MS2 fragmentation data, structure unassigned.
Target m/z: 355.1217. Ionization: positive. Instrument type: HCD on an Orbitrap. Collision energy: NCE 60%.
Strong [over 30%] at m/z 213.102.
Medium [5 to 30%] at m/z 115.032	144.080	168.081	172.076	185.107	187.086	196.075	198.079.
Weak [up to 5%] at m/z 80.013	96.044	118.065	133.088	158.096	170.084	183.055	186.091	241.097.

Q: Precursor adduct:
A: [M+H]+
Q: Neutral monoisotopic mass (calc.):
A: 354.1150
Q: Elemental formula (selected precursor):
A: C18H19N4O2S+
Q: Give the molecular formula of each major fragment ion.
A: 213.102 C13H13N2O+, 198.079 C12H10N2O+, 196.075 C13H10NO+, 187.086 C11H11N2O+, 185.107 C12H13N2+, 170.084 C11H10N2+, 115.032 C4H7N2S+, 80.013 C4H2NO+
Q: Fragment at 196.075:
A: C13H10NO+
Q: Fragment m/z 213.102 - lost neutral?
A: C5H6N2OS
Q: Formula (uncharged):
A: C18H18N4O2S
Q: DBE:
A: 12
Q: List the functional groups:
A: amide; benzene ring; thiazole
Q: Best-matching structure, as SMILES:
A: Cc1ccc(-c2ccc(=O)n(C(C)C(=O)Nc3ncc(C)s3)n2)cc1
